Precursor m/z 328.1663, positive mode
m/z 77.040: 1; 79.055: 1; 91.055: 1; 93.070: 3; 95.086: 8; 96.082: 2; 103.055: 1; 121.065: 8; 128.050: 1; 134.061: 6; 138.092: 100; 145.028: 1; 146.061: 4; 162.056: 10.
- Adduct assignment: [M+H]+
- Exact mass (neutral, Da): 327.1583
- Formulas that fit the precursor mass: C11H27ClN5O2P (-0.2 ppm), C18H21N3O3 (+2.2 ppm), C11H18FN9O2 (+7.0 ppm), C15H25N3O3S (-8.1 ppm); 36 CHNOPSFCl formulas within 10 ppm
- So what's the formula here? C18H21N3O3
- Fragment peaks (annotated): 162.056 C9H8NO2+, 138.092 C8H12NO+, 95.086 C7H11+
- Double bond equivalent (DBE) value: 10
- Connectivity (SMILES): O=C1CC2(NC(=O)C3CNC(=O)c4ccccc43)CCCCC2N1
- Which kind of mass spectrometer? Bruker timsTOF Pro 2
- Which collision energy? 40 eV
- CCS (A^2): 167.4
